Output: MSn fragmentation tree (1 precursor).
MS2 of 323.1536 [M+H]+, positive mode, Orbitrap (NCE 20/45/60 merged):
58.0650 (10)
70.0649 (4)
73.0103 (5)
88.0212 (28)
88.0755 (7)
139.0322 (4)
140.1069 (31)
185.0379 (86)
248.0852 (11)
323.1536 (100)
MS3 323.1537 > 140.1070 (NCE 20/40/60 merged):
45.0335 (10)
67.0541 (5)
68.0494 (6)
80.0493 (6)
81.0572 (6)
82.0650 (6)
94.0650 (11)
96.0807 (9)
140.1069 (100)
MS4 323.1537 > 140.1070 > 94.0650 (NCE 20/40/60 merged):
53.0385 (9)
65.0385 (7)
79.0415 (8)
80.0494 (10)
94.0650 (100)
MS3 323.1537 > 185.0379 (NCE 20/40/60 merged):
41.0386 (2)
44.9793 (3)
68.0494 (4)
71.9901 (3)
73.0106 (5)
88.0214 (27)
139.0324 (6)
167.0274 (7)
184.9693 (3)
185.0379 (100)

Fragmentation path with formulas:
C15H23N4O2S+ -(C7H9N3OS)-> C8H14NO+ -(C2H6O)-> C6H8N+
{"formula": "C15H22N4O2S", "smiles": "CN1CCOC2CCN(C(=O)c3csc(NC4CC4)n3)CC21"}
